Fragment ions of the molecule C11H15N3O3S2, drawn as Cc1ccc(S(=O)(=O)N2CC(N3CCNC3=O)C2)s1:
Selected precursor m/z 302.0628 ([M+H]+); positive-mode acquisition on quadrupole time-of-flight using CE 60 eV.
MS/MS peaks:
strong (>30%): 85.0110 97.0119 99.0559 113.0065
medium (5-30%): 70.0291 80.0500 87.0561 160.9731
Ion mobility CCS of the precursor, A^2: 162.0
